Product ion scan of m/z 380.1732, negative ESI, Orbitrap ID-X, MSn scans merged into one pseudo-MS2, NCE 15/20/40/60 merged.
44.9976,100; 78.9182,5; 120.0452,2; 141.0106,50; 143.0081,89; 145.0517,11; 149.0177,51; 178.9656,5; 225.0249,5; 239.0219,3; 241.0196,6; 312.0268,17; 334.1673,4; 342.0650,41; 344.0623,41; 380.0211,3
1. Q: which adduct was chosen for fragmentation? [M+HCOO]-
2. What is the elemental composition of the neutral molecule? C19H21N5O
3. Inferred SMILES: CCC(C(=O)NCCn1ccnc1-c1ncccn1)c1ccccc1
